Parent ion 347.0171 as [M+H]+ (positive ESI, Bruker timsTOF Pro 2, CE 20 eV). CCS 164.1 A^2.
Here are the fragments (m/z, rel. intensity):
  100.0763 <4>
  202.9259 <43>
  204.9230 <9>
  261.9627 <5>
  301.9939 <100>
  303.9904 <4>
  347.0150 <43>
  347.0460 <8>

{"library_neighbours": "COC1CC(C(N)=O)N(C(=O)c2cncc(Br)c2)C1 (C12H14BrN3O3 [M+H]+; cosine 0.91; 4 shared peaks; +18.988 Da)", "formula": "C13H16BrClN2O2", "diagnostic_ions": "100.0763 = methylene-morpholinium", "smiles": "CC1OCCN(Cc2ccc(Cl)cc2Br)C1C(N)=O"}
